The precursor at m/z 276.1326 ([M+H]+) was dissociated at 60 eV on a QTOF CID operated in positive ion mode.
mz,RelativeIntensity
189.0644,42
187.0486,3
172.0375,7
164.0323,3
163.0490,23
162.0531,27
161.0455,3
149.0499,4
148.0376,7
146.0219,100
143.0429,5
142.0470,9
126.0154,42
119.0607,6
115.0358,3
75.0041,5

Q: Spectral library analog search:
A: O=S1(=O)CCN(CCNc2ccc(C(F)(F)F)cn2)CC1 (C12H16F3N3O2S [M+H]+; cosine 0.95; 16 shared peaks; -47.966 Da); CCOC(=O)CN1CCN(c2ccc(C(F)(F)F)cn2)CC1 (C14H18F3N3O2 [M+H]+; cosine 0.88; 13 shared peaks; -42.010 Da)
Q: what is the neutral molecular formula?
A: C12H16F3N3O
Q: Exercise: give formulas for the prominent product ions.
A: 189.0644 C8H8F3N2+, 172.0375 C8H5F3N+, 163.0490 C6H6F3N2+, 146.0219 C6H3F3N+, 126.0154 C6H2F2N+
Q: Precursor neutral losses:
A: C4H9NO (morpholine) to 189.0644
Q: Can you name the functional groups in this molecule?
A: tertiary amine, pyridine, morpholine, trifluoromethyl
Q: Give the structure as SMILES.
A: FC(F)(F)c1ccc(NCCN2CCOCC2)nc1
